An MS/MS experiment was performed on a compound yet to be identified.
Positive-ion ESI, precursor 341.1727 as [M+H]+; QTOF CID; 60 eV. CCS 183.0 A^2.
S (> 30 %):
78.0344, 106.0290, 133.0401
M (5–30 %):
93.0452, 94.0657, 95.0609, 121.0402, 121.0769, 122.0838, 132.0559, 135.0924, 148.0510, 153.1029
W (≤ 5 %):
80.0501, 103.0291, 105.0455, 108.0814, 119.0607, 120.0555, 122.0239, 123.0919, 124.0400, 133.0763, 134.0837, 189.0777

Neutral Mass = 340.1648
Fragments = 153.1029 C8H13N2O+, 148.0510 C7H6N3O+, 133.0401 C7H5N2O+, 121.0402 C6H5N2O+, 106.0290 C6H4NO+, 95.0609 C5H7N2+, 93.0452 C5H5N2+, 78.0344 C5H4N+
Formula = C17H20N6O2
Smiles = Cc1noc(-c2cccnc2NCC2CCOC2c2cnn(C)c2)n1
